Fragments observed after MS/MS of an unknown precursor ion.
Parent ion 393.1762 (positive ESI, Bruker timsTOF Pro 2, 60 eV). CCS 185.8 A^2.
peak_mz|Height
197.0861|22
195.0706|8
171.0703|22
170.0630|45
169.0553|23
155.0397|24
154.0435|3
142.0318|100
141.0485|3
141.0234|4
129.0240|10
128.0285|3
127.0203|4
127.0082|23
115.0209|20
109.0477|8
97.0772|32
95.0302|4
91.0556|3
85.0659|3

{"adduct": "[M+H]+", "formula": "C19H25FN4O2S", "smiles": "Fc1ccc(OCCSc2nnc(N3CCCC3)n2CC2CCCO2)cc1"}
